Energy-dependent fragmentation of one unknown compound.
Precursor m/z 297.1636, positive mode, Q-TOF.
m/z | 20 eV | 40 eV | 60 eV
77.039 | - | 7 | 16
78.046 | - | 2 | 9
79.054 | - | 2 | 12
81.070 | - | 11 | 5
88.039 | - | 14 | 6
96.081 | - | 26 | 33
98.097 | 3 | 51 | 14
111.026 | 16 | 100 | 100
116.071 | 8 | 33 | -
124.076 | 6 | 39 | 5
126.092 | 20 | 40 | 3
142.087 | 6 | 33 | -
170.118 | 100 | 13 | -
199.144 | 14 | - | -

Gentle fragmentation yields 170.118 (C9H16NO2+) as the main ion, while stronger fragmentation makes 111.026 (C6H7S+) the main ion.
Adduct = [M+H]+
Formula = C15H24N2O2S
Smiles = CCOCC1CCCN(C(=O)NCc2sccc2C)C1
